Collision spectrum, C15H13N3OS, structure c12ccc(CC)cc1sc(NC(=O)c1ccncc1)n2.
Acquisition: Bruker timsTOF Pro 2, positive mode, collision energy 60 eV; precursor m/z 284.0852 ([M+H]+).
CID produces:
HIGH (> 30 %)	79.0418, 80.0494, 162.0251
MID (5–30 %)	78.0338, 118.0531, 136.0224, 150.0015, 177.0124, 178.0328, 190.0201, 200.0410, 205.0439, 213.0479, 214.0564, 225.0483, 226.0535, 240.0601, 241.0661
LOW (≤ 5 %)	150.0377, 164.0262
